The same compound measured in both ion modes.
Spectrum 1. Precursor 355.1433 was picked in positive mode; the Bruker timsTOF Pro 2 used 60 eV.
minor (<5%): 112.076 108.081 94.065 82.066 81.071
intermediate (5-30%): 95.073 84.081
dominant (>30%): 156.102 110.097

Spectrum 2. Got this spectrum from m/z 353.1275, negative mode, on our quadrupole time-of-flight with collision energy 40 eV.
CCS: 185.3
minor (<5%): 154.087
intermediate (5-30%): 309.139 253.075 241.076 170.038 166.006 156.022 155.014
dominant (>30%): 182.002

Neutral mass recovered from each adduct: 354.1360 from 355.1433 as [M+H]+, 354.1348 from 353.1275 as [M-H]-.
Provide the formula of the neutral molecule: C17H23ClN2O4. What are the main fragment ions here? from the [M-H]- precursor, 309.139 C16H22ClN2O2-, 253.075 C12H14ClN2O2-, 241.076 C11H14ClN2O2-, 182.002 C8H5ClNO2-, 156.022 C7H7ClNO-. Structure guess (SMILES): COc1cc(Cl)c(C)cc1NC(=O)C(C)N1CCC(C)(C(=O)O)C1.
